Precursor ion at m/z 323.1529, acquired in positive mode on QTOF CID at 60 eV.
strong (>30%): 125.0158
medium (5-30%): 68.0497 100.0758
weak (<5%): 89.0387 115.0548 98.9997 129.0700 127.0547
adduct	[M+H]+
formula	C17H23ClN2O2
smiles	C1CCC1(CNC(=O)C1CC(OC)CN1)c1ccccc1Cl
